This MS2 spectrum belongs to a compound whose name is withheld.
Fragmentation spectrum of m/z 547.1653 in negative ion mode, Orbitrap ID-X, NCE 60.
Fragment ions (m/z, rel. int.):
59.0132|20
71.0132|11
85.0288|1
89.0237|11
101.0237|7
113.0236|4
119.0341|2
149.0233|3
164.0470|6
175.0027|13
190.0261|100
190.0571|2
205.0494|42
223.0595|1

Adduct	[M-H]-
Neutral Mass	548.1741
Precursor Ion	C23H31O15-
Fragments	205.0494 C11H9O4-; 190.0261 C10H6O4-; 164.0470 C9H8O3-; 113.0236 C5H5O3-; 101.0237 C4H5O3-; 89.0237 C3H5O3-; 71.0132 C3H3O2-; 59.0132 C2H3O2-
Diagnostic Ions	113.0236 = hexuronic-acid or hexose ring fragment, 59.0132 = acetate or sugar cross-ring ion
Formula	C23H32O15
Rdbe	8
Class	Cinnamic acids and derivatives / Hydroxycinnamic acids and derivatives
Groups	ester, phenol, alcohol, methoxy, glycoside, benzene ring
Smiles	C(=CC(=O)OC1C(O)C(CO)OC1(CO)OC1OC(CO)C(O)C(O)C1O)c1cc(OC)c(O)c(OC)c1
Name	Sibiricose A6
